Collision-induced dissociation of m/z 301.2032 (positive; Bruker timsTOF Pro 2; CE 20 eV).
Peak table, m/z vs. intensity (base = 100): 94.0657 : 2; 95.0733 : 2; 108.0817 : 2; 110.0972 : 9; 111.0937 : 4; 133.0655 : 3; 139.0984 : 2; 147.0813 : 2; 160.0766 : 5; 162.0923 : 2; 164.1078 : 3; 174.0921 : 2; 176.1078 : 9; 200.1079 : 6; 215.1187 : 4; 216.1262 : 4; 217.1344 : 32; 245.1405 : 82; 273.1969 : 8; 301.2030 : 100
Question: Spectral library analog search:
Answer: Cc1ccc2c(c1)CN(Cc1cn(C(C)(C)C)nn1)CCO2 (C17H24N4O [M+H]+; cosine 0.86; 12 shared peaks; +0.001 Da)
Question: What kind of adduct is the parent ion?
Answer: [M+H]+
Question: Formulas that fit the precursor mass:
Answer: C15H29N2O2P (-2.5 ppm), C17H24N4O (+3.0 ppm), C10H21FN10 (+8.2 ppm); 11 CHNOPSFCl formulas within 10 ppm
Question: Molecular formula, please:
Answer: C17H24N4O
Question: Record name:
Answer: 4-[(1-tert-butyl-1H-1,2,3-triazol-4-yl)methyl]-3-methyl-2,3,4,5-tetrahydro-1,4-benzoxazepine
Question: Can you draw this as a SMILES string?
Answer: CC1COc2ccccc2CN1Cc1cn(C(C)(C)C)nn1
